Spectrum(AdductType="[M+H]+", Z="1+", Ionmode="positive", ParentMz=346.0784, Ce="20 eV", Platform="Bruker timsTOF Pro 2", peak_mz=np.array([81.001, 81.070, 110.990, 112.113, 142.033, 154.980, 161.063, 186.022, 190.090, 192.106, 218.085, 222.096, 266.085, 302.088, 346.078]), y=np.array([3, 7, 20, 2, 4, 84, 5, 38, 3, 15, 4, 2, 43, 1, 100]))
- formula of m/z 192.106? C8H18NO2S+
- State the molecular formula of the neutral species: C14H19NO5S2
- Rings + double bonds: 6
- Suggested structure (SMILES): CN(C(=O)c1ccc(C(=O)O)s1)C1CCCCC1S(C)(=O)=O
